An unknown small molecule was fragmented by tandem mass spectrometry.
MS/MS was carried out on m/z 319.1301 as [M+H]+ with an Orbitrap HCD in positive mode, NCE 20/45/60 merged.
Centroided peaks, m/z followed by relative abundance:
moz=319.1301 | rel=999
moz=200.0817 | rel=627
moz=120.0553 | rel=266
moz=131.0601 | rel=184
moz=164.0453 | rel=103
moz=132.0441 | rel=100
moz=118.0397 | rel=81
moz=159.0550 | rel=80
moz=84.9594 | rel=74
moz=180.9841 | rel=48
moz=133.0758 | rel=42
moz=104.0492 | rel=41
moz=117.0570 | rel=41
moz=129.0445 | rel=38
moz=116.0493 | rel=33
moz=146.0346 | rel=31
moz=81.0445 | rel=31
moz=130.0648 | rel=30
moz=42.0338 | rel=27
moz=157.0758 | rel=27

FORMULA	C17H14N6O
SMILES	Cc1cc(NC(=O)c2ccc3nccn3n2)n(-c2ccccc2)n1
